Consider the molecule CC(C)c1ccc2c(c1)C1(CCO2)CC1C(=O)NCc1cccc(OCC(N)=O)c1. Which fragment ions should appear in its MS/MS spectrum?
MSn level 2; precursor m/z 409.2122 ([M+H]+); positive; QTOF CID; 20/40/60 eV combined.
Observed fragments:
Mass  RelativeIntensity  ion
107.050  37  C7H7O+
141.071  6  C11H9+
159.082  10  C11H11O+
164.072  53  C9H10NO2+
169.066  6  C12H9O+
181.098  5  C9H13N2O2+
187.076  100  C12H11O2+
199.076  4  C13H11O2+
229.123  14  C15H17O2+
350.140  10  C21H20NO4+
364.192  5  C23H26NO3+
409.213  33  C24H29N2O4+
CCS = 191.7
